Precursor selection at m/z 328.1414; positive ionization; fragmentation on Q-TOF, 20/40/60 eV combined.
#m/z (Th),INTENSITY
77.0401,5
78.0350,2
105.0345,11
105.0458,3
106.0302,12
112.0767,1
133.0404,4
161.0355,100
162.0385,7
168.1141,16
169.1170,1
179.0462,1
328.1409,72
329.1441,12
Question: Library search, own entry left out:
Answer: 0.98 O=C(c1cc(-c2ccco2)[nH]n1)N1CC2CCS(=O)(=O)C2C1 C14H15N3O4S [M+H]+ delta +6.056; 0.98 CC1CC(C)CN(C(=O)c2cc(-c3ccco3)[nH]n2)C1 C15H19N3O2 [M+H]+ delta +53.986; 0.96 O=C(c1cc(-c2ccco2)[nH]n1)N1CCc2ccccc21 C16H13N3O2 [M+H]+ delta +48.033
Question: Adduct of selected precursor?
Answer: [M+H]+
Question: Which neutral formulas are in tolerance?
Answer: C9H23ClN7O2P (+0.6 ppm), C15H22ClN3O3 (-2.6 ppm), C16H17N5O3 (+3.0 ppm), C14H19F2N5S (+3.7 ppm), C14H27Cl2NO3 (-8.2 ppm); 40 CHNOPSFCl formulas within 10 ppm
Question: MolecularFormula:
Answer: C16H17N5O3
Question: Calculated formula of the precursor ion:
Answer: C16H18N5O3+
Question: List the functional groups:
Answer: amide, piperidine, furan, pyrazole
Question: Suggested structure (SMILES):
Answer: Cc1noc(C2CCN(C(=O)c3cc(-c4ccco4)[nH]n3)CC2)n1
Question: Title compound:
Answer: 1-[5-(furan-2-yl)-1H-pyrazole-3-carbonyl]-4-(3-methyl-1,2,4-oxadiazol-5-yl)piperidine
